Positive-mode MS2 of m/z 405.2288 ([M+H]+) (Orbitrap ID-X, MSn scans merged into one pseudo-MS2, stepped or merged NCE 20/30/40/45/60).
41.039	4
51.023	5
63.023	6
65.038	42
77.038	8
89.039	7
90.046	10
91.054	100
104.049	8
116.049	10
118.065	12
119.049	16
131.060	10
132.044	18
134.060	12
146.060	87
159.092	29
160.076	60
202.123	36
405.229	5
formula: C24H28N4O2
fragments: 202.123 C13H16NO+, 160.076 C10H10NO+, 146.060 C9H8NO+, 91.054 C7H7+, 65.038 C5H5+
diagnostic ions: 91.054 = benzyl/tropylium
smiles: CC(C)CC(C(=O)NCCCc1nc2ccccc2[nH]1)N1Cc2ccccc2C1=O
